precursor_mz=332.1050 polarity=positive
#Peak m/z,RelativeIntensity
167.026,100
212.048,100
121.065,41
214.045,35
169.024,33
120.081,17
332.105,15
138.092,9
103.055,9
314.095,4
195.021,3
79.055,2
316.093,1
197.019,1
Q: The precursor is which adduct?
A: [M+H]+
Q: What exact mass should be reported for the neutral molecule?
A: 331.0975
Q: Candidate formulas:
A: C18H18ClNO3 (+0.6 ppm), C9H14FN9O2S (+0.6 ppm), C17H10FN7 (-1.4 ppm); 70 CHNOPSFCl formulas within 10 ppm
Q: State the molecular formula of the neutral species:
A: C18H18ClNO3
Q: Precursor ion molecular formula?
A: C18H19ClNO3+
Q: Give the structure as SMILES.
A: O=C(Cc1cc(Cl)cc2c1OCC2)NC(CO)c1ccccc1
Q: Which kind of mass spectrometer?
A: Bruker timsTOF Pro 2
Q: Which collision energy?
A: 20 eV
Q: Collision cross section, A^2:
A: 175.1
